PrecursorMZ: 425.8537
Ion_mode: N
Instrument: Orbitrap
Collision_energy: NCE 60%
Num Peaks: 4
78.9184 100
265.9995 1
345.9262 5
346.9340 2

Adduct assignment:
[M-H]-
What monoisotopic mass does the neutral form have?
426.8610
Which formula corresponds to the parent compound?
C15H8Br2ClNO2
Which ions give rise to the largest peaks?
345.9262 C15H6BrClNO2-, 78.9184 Br-
Which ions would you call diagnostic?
78.9184 = bromide
Any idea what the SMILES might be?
O=C1Nc2ccc(Cl)cc2C1=Cc1cc(Br)c(O)c(Br)c1
